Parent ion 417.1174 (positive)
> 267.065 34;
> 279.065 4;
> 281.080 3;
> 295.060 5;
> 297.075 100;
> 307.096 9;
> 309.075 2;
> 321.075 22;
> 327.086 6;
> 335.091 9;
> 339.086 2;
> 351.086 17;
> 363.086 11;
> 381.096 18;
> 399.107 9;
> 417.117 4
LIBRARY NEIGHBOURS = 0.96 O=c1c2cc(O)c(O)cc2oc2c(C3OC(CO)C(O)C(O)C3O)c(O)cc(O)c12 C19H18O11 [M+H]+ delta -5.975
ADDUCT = [M+H]+
NEUTRAL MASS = 416.1107
FORMULA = C21H20O9
NEUTRAL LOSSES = H2O (water) to 399.107, H4O2 (two waters) to 381.096
CLASS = Isoflavonoids / Isoflavonoid C-glycosides
NP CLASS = Shikimates and Phenylpropanoids / Isoflavonoids / Isoflavones
GROUPS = phenol, alcohol, benzene ring
SMILES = O=c1c(-c2ccc(O)cc2)coc2c(C3OC(CO)C(O)C(O)C3O)c(O)ccc12
NAME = Puerarin
MAIN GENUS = Pueraria
INSTRUMENT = Orbitrap ID-X
COLLISION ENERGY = NCE 30%
